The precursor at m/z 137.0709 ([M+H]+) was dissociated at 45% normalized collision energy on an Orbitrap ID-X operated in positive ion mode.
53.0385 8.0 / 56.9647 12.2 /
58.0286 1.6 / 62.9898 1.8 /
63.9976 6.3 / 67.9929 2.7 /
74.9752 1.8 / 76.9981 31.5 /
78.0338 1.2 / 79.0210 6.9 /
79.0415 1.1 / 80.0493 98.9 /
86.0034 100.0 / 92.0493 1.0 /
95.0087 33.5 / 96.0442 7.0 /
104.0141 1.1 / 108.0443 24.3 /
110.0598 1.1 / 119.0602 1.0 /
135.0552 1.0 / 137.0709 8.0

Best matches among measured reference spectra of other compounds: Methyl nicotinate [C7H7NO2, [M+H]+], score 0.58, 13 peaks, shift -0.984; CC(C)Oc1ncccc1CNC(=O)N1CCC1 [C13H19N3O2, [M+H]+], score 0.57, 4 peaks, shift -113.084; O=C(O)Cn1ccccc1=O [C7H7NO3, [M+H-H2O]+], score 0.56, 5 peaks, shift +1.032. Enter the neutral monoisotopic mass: 136.0637. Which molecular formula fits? C7H8N2O. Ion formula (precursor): C7H9N2O+. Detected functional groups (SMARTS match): amide; pyridine. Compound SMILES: c1cncc(C(=O)NC)c1. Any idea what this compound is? N-Methylnicotinamide.
